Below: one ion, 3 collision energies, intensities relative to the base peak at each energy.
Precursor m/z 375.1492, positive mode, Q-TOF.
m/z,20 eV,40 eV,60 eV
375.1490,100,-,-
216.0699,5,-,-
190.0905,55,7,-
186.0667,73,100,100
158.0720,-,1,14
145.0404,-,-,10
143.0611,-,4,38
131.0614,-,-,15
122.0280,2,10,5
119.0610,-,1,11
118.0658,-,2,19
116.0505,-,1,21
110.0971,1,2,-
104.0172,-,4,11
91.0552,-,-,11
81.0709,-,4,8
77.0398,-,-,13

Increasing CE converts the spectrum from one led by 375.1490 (C18H23N4O3S+) to one led by 186.0667 (C10H8N3O+).
Q: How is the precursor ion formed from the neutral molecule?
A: [M+H]+
Q: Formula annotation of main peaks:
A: 190.0905 C8H16NO2S+, 186.0667 C10H8N3O+, 158.0720 C9H8N3+, 143.0611 C9H7N2+, 122.0280 C3H8NO2S+, 119.0610 C7H7N2+, 118.0658 C8H8N+, 104.0172 C3H6NOS+
Q: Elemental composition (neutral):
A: C18H22N4O3S
Q: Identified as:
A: 5,5-dioxo-N-(1-phenyl-1H-pyrazol-3-yl)-5lambda6-thia-8-azaspiro[3.6]decane-8-carboxamide
Q: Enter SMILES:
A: O=C(Nc1ccn(-c2ccccc2)n1)N1CCC2(CCC2)S(=O)(=O)CC1
